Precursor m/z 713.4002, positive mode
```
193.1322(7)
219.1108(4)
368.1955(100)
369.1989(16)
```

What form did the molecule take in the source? [2M+Na]+
Formula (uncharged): C19H27N3O3
For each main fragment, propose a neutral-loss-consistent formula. 368.1955 C19H27N3NaO3+; 219.1108 C10H16N2NaO2+; 193.1322 C9H18N2NaO+
Give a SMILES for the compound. O=C(NCCC(=O)N1CCCCCC1)NC1CCOc2ccccc21
Name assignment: 1-[3-(azepan-1-yl)-3-oxopropyl]-3-(3,4-dihydro-2H-1-benzopyran-4-yl)urea
Instrument: Bruker timsTOF Pro 2
Energy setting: 60 eV
Collision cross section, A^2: 264.0
